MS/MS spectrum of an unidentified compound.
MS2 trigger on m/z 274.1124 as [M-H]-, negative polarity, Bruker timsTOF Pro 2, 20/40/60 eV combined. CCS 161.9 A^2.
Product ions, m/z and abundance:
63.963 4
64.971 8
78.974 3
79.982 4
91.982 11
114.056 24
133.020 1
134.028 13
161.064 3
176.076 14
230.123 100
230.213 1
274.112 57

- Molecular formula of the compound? C12H21NO4S
- Annotated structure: O=C(O)C1CCN(S(=O)(=O)CC2CCCCC2)C1
